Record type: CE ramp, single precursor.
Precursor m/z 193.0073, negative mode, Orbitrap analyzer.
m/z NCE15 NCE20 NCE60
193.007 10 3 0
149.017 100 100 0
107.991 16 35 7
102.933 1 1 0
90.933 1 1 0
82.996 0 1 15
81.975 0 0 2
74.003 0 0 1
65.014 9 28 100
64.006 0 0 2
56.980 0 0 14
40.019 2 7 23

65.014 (C3HN2-) becomes the base peak at high energy, while 149.017 (C7H5N2S-) holds that role at low energy.
adduct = [M-H]-
formula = C8H6N2O2S
smiles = O=C(O)c1cc(-c2cccs2)[nH]n1
